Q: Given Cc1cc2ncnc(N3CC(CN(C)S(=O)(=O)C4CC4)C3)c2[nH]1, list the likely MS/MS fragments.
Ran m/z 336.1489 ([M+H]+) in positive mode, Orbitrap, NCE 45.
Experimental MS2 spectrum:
mz,intensity,formula
135.091,63,
148.043,46,C5H10NO2S+
160.087,31,C9H10N3+
161.082,999,C8H9N4+
172.087,34,
173.082,146,C9H9N4+
187.098,567,C10H11N4+
188.106,184,C10H12N4+
201.113,28,C11H13N4+
336.150,168,C15H22N5O2S+
